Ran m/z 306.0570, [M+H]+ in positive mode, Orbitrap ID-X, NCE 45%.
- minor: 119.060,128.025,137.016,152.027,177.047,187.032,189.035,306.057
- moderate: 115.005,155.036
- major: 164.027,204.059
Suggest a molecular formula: C13H12ClN5S
Fragment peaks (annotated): 204.059 C10H10N3S+; 164.027 C7H6N3S+; 155.036 C7H8ClN2+
Functional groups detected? thiophene, pyrazole, pyrimidine, aryl chloride
Which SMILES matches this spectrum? Clc1cnn(CC2CN(c3ncnc4ccsc34)C2)c1
Proper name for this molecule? 4-chloro-1-[(1-{thieno[3,2-d]pyrimidin-4-yl}azetidin-3-yl)methyl]-1H-pyrazole
